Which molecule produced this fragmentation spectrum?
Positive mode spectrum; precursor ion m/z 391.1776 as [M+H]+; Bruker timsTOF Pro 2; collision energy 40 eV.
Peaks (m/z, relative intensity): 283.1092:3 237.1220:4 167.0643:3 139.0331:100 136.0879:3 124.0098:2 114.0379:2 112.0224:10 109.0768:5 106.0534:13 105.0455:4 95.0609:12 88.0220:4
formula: C17H25F3N4OS
smiles: n1cc(C2CSCCN2CC(=O)NC2CCC(C(F)(F)F)CC2)cn1C
name: 2-[3-(1-methyl-1H-pyrazol-4-yl)thiomorpholin-4-yl]-N-[4-(trifluoromethyl)cyclohexyl]acetamide
